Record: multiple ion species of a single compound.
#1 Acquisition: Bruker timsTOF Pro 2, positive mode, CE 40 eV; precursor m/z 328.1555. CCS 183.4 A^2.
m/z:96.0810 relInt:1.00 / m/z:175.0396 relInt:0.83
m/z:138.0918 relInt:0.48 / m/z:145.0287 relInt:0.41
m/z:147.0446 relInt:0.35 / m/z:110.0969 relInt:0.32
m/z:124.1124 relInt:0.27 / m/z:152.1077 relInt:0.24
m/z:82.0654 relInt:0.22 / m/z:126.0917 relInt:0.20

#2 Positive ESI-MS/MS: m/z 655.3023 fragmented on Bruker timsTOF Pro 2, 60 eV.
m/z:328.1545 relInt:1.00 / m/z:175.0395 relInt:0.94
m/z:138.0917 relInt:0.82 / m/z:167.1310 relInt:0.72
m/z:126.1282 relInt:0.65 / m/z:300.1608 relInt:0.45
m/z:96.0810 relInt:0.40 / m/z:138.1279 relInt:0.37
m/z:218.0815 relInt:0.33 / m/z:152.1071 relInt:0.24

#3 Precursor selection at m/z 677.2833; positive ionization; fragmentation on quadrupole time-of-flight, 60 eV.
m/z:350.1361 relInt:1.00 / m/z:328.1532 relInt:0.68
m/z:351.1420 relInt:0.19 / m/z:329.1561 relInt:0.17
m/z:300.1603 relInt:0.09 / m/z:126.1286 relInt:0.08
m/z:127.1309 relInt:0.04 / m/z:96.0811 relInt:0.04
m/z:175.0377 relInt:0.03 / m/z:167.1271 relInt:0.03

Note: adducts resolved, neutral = 327.1482 from 328.1555 as [M+H]+; 327.1475 from 655.3023 as [2M+H]+; 327.1470 from 677.2833 as [2M+Na]+.
1. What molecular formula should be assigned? C19H21NO4
2. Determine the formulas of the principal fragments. from the [2M+H]+ precursor, 328.1545 C19H22NO4+, 175.0395 C10H7O3+, 167.1310 C10H17NO+, 138.0917 C8H12NO+, 126.1282 C8H16N+
3. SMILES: O=C(COc1ccc2ccc(=O)oc2c1)N1CCCC(C2CC2)C1
